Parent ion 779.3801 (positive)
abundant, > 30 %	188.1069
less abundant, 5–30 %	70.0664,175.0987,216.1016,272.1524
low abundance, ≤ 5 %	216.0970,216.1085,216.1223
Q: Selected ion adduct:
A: [2M+H]+
Q: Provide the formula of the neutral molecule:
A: C22H23N5O2
Q: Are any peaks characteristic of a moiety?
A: 70.0664 = pyrrolinium (proline/pyrrolidine immonium)
Q: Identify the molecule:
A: 1-(2-phenylacetyl)-N-{1-[(pyridin-4-yl)methyl]-1H-pyrazol-4-yl}pyrrolidine-2-carboxamide
Q: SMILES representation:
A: O=C(Nc1cnn(Cc2ccncc2)c1)C1CCCN1C(=O)Cc1ccccc1
Q: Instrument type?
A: Bruker timsTOF Pro 2
Q: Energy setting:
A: 60 eV
Q: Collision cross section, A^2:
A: 270.9
